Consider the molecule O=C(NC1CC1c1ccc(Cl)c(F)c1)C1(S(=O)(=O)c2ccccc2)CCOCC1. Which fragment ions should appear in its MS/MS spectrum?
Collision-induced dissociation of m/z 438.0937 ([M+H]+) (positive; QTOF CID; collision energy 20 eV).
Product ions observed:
Strong [over 30%]: 125.006 169.022 266.075 | Medium [5 to 30%]: 223.043 225.058 296.085 297.092 438.095
Ion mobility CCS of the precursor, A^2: 202.2
